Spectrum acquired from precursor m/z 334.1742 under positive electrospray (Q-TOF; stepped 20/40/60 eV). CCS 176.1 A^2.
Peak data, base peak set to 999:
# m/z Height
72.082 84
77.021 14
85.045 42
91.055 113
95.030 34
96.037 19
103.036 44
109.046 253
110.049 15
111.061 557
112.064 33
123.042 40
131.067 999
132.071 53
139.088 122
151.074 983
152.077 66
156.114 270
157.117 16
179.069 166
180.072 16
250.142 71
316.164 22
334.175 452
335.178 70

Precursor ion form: [M+H]+. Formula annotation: C15H22F3N3O2. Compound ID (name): N-[2-methyl-1-(3-methyl-1,2,4-oxadiazol-5-yl)propyl]-3-(trifluoromethyl)cyclohexane-1-carboxamide. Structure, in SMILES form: Cc1noc(C(NC(=O)C2CCCC(C(F)(F)F)C2)C(C)C)n1.
